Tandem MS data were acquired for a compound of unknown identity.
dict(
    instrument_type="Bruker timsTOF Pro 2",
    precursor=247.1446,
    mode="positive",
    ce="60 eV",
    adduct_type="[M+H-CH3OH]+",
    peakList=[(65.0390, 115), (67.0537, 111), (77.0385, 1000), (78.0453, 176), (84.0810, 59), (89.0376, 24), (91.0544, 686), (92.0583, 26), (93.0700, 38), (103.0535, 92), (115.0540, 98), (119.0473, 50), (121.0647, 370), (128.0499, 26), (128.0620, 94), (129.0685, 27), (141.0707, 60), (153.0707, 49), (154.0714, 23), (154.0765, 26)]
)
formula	C15H22N2O3
smiles	COC1(CNC(=O)NCc2cccc(CO)c2)CCC1
